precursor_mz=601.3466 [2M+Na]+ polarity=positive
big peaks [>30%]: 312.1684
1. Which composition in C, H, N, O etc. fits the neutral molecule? C16H23N3O2
2. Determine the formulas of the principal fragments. 312.1684 C16H23N3NaO2+
3. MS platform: Bruker timsTOF Pro 2
4. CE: 20/40 eV combined
5. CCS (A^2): 261.6
